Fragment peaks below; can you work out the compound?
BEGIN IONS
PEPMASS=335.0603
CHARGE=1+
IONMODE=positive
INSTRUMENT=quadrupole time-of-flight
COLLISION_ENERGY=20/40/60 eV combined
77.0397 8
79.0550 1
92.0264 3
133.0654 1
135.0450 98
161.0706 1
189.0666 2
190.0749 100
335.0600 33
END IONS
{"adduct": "[M+H]+", "precursor_ion": "C16H13ClFN2O3+", "formula": "C16H12ClFN2O3", "smiles": "COc1ccccc1-c1nnc(COc2ccc(Cl)c(F)c2)o1"}
